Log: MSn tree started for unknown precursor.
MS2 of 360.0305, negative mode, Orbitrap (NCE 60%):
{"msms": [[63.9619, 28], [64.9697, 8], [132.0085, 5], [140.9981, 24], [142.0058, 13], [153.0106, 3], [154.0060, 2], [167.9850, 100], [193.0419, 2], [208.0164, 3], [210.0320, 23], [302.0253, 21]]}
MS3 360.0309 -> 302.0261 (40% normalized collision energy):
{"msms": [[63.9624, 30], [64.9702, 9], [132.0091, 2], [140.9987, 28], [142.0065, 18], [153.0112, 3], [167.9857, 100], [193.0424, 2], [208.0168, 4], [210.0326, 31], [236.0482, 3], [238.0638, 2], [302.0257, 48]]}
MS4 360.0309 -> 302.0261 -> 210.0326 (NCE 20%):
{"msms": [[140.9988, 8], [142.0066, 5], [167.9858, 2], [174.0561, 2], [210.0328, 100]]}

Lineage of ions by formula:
C14H15ClNO6S- -(C2H2O2)-> C12H13ClNO4S- -(C2H4O2S)-> C10H9ClNO2-
Adduct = [M-H]-
Formula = C14H16ClNO6S
Smiles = O=C(O)COc1ccc(NC(=O)CC2CCS(=O)(=O)C2)cc1Cl
